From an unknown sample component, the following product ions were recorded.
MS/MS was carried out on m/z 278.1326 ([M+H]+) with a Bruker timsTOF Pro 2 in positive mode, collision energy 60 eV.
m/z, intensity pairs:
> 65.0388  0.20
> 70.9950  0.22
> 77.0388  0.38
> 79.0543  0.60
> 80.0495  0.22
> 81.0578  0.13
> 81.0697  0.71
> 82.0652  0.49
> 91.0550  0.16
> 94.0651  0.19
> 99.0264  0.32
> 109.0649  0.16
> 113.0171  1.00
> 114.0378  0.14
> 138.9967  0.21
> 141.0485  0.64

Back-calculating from [M+H]+, 278.1326 - 1.0073 yields a neutral mass of 277.1253 Da.
20 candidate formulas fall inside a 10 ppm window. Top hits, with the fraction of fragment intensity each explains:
C14H19N3OS +1.6 ppm, 100%
C11H20FN3O2S -2.5 ppm, 96%
C12H21FNO3P +3.7 ppm, 88%
C7H16FN9S +7.2 ppm, 94%
Taking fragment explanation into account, C14H19N3OS ranks highest (+1.6 ppm; RDBE 7).
Annotated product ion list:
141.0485 C6H9N2S+, loss of C8H11NO
138.9967 C5H3N2OS+, loss of C9H17N
113.0171 C4H5N2S+, loss of C10H15NO
82.0652 C5H8N+, loss of C9H12N2OS
81.0697 C6H9+, loss of C8H11N3OS
80.0495 C5H6N+, loss of C9H14N2OS
79.0543 C6H7+, loss of C8H13N3OS
77.0388 C6H5+, loss of C8H15N3OS
65.0388 C5H5+, loss of C9H15N3OS
Explained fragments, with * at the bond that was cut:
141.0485 *Nc1nc(C2CC2)cs1
82.0652 *C1(*)CCNCC1
80.0495 *C1(*)CCNCC1
What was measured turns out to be O=C(Nc1nc(C2CC2)cs1)C1CC12CCNCC2, i.e. C14H19N3OS.
